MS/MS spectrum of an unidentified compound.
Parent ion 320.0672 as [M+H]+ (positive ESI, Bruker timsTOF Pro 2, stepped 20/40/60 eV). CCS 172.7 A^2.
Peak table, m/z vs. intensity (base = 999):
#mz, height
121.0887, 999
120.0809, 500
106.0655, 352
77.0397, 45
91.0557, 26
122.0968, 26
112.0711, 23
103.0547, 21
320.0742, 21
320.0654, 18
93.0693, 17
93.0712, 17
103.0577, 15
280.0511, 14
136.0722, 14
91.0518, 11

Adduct [M+H]+ -> M = 320.0672 - 1.0073 = 319.0599 Da
Mass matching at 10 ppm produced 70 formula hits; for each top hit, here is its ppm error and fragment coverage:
C12H12F3N3O2S -1.0 ppm, 99%
C11H15Cl2N5O2 -1.1 ppm, 98%
C9H14ClN7O2S -5.9 ppm, 99%
Product-ion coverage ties C12H12F3N3O2S with C9H14ClN7O2S; formula assigned as C12H12F3N3O2S (-1.0 ppm, RDBE 7).
Main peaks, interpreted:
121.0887 C8H11N+, loss of C4H2F3N2O2S
120.0809 C8H10N+, loss of C4H3F3N2O2S
106.0655 C7H8N+, loss of C5H5F3N2O2S
Putative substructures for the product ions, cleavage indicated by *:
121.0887 *Nc1cc(C)ccc1C
120.0809 *Nc1cc(C)ccc1C
Note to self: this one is Cc1ccc(C)c(NS(=O)(=O)c2c[nH]nc2C(F)(F)F)c1, C12H12F3N3O2S.
